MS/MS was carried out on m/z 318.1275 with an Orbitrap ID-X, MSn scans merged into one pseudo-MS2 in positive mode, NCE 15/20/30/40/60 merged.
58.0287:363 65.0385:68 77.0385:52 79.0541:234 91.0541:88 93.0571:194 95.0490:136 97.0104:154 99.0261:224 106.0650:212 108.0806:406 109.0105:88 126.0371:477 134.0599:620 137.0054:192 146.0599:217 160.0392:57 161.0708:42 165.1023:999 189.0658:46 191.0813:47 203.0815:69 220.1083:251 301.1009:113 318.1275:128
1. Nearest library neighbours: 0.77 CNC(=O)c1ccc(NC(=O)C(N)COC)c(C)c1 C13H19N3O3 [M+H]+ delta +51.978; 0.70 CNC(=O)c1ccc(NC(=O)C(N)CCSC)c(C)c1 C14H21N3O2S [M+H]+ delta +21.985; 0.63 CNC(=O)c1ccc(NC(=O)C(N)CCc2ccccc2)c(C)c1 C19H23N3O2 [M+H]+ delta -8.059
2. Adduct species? [M+H]+
3. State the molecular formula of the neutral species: C16H19N3O2S
4. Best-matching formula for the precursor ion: C16H20N3O2S+
5. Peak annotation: 220.1083 C11H14N3O2+; 165.1023 C9H13N2O+; 146.0599 C9H8NO+; 134.0599 C8H8NO+; 126.0371 C6H8NS+; 108.0806 C7H10N+; 99.0261 C5H7S+; 58.0287 C2H4NO+
6. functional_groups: amide; primary amine; benzene ring; thiophene
7. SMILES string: CNC(=O)c1ccc(NC(=O)C(N)Cc2cccs2)c(C)c1
